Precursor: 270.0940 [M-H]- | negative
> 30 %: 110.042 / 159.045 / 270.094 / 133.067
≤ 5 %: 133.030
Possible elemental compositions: C9H14FN7S (-1.0 ppm), C16H14FNO2 (+1.5 ppm), C11H15ClFN5 (+4.7 ppm), C10H16F3NO4 (-6.9 ppm), C10H19ClFNO4 (+9.6 ppm); 24 CHNOPSFCl formulas within 10 ppm. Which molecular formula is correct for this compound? C16H14FNO2. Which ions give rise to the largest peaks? 159.045 C10H7O2-, 110.042 C6H5FN-. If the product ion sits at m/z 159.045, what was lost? C6H6FN. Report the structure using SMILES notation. O=C(Nc1ccc(F)cc1)C1CCOc2ccccc21. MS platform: Bruker timsTOF Pro 2. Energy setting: 20 eV. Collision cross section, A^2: 162.9.
